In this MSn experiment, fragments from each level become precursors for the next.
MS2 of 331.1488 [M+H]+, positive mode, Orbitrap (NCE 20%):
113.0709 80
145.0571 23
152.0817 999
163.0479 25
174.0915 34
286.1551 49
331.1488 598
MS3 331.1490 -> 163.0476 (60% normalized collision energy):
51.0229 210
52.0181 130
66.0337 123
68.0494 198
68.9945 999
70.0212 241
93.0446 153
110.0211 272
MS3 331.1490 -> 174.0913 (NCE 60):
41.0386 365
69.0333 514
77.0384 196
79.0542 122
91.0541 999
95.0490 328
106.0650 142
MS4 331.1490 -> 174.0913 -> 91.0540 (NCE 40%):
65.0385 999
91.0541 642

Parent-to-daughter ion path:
C13H18F3N6O+ -(C7H12N4O)-> C6H6F3N2+
MolecularFormula: C13H17F3N6O. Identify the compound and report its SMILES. CCc1nn(C)cc1NC(=O)NCc1cc(C(F)(F)F)nn1C.
